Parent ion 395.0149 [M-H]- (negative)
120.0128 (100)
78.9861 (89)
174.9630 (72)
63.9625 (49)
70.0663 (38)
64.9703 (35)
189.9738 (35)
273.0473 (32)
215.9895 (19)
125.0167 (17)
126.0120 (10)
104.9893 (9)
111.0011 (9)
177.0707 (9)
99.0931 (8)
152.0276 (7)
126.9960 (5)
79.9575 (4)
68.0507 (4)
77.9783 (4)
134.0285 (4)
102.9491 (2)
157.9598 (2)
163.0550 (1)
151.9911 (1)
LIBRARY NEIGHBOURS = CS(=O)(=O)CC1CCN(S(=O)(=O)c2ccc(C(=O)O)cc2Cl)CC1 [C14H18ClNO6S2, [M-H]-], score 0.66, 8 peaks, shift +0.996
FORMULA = C13H17ClN2O6S2
FRAGMENTS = 174.9630 C6H4ClO2S-, 120.0128 C3H6NO2S-, 78.9861 CH3O2S-, 70.0663 C4H8N-, 63.9625 O2S-
GROUPS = carboxylic acid, sulfonamide, benzene ring, aryl chloride
SMILES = CS(=O)(=O)N1CCCN(S(=O)(=O)c2cc(Cl)cc(C(=O)O)c2)CC1
INSTRUMENT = Orbitrap ID-X
COLLISION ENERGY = NCE 60
